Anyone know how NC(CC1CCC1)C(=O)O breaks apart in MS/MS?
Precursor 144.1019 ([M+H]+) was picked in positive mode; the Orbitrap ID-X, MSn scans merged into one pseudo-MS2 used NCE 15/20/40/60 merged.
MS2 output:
144.101; 13
98.096; 100
81.070; 16
79.054; 3
56.049; 8
55.054; 50
53.038; 4
